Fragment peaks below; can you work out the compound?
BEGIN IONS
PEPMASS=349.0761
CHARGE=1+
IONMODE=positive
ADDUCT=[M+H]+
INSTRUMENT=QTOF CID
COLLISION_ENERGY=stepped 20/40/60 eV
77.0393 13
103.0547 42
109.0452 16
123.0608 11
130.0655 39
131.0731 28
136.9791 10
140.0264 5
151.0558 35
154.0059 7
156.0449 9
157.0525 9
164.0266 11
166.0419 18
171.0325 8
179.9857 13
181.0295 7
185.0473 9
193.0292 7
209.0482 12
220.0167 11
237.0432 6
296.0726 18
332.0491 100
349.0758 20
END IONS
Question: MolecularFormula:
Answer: C17H14ClFN2O3
Question: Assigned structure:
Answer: C1CC1(Oc1ccccc1F)C(=O)Nc1cc(C(N)=O)ccc1Cl
Question: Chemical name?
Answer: 4-chloro-3-[1-(2-fluorophenoxy)cyclopropaneamido]benzamide
